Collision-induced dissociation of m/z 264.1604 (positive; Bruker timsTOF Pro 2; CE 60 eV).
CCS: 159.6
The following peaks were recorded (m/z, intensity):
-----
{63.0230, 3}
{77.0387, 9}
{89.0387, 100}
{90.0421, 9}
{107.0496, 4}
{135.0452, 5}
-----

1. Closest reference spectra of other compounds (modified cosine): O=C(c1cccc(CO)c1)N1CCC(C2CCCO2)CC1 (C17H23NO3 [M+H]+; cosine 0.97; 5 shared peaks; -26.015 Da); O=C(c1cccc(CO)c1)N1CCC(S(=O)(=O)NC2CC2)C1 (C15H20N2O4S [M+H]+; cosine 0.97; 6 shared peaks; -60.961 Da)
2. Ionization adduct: [M+H]+
3. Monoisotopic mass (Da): 263.1521
4. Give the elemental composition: C15H21NO3
5. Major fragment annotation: 135.0452 C8H7O2+, 89.0387 C7H5+, 77.0387 C6H5+
6. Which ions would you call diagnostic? 77.0387 = phenyl
7. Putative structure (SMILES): O=C(c1cccc(CO)c1)N1CCCC(OC)CC1
